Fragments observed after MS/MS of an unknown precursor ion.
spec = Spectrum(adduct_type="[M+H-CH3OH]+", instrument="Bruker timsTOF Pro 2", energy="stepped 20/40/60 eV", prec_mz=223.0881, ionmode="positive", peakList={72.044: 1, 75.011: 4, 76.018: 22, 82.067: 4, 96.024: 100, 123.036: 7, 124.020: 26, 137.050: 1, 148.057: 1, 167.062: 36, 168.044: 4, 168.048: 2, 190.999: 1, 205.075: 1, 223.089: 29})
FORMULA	C12H15FN2O3
GROUPS	amide, methoxy, pyridine, morpholine, aryl fluoride
SMILES	COCC1CN(C(=O)c2ccc(F)cn2)CCO1
